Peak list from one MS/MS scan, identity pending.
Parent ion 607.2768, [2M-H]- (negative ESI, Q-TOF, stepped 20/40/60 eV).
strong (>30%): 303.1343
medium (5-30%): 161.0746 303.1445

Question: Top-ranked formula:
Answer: C16H20N2O4
Question: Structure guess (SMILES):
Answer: O=C(O)CC1(NC(=O)C2CC2c2cccnc2)CCCOC1
Question: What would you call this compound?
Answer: rac-2-{3-[(1R,2R)-2-(pyridin-3-yl)cyclopropaneamido]oxan-3-yl}acetic acid
